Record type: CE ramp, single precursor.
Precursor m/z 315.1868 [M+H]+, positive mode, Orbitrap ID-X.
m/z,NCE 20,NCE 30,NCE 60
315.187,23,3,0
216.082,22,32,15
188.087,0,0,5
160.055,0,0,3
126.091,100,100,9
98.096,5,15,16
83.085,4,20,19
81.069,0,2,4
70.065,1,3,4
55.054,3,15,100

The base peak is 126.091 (C7H12NO+) when the collision energy is low and 55.054 (C4H7+) when it is high.
FRAGMENTS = 216.082 C13H11FNO+, 126.091 C7H12NO+, 98.096 C6H12N+, 83.085 C6H11+, 55.054 C4H7+
FORMULA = C19H23FN2O
NAME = 1-[1-ETHYL-4-(4-FLUOROPHENYL)-1H-PYRROLE-2-CARBONYL]AZEPANE
SMILES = c1(-c2cc(C(=O)N3CCCCCC3)n(CC)c2)ccc(F)cc1
